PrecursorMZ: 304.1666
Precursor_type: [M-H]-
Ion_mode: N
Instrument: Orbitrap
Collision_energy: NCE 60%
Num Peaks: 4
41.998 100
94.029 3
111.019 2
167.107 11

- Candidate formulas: C16H23N3O3 (-0.2 ppm), C9H23N9OS (-2.5 ppm), C11H23F4N3O2 (+4.1 ppm), C9H20FN9O2 (+4.8 ppm); 8 CHNOPSFCl formulas within 5 ppm
- MolecularFormula: C16H23N3O3
- The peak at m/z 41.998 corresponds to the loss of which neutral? C15H22N2O2
- Identify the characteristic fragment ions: 41.998 = cyanate
- Proposed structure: O=C(NCCn1ccc(=O)[nH]c1=O)C1CC1C1CCCCC1
